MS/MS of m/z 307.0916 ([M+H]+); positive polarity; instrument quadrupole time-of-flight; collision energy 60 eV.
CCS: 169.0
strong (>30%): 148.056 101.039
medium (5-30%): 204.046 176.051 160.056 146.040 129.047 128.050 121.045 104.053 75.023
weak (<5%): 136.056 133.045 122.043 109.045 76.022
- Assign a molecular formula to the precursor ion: C15H16FN2O2S+
- What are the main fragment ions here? 204.046 C11H7FNO2+, 176.051 C10H7FNO+, 148.056 C9H7FN+
- Can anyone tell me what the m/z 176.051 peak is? C10H7FNO+
- Proposed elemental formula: C15H15FN2O2S
- Assigned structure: Cc1cc(F)cc2c(=O)c(C(=O)N3CCSCC3)c[nH]c12
